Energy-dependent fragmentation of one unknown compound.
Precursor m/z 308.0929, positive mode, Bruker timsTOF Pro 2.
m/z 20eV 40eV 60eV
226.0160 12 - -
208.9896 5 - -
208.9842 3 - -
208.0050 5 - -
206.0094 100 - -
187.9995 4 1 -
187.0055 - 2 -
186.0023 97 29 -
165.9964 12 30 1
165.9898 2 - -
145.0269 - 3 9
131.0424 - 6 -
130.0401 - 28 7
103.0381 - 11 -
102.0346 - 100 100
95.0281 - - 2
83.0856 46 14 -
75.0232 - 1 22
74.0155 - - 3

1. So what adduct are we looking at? [M+H]+
2. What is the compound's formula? C13H16F3NO2S
3. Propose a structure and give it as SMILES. O=S(=O)(NCC1CCCC1)c1ccccc1C(F)(F)F
